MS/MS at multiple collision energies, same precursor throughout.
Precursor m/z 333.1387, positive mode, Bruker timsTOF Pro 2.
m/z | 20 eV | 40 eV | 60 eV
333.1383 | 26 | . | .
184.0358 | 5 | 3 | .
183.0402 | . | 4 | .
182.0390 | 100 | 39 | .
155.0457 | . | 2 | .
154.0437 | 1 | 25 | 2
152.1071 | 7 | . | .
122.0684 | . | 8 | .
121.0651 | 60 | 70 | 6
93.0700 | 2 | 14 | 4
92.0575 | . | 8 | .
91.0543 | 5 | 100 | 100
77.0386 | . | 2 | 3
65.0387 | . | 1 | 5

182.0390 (C7H8N3OS+) dominates at low energy and 91.0543 (C7H7+) at high energy.
{"adduct": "[M+H]+", "formula": "C16H20N4O2S", "smiles": "COc1ccccc1CN(C)C(=O)CSc1nncn1C1CC1", "name": "2-[(4-cyclopropyl-4H-1,2,4-triazol-3-yl)sulfanyl]-N-[(2-methoxyphenyl)methyl]-N-methylacetamide"}
